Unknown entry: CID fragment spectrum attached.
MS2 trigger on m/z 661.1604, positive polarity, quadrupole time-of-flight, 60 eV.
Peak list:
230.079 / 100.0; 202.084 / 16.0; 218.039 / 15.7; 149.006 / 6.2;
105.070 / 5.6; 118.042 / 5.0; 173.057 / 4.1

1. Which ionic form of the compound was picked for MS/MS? [2M+H]+
2. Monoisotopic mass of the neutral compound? 330.0762
3. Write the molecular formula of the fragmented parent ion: C26H27F6N8O2S2+
4. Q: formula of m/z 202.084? C10H11F3N+
5. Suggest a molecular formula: C13H13F3N4OS
6. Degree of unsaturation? 8
7. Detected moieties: amide, thioether, benzene ring, trifluoromethyl
8. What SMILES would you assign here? c1(SCc2ccc(C(=O)N(C)CC(F)(F)F)cc2)nnc[nH]1
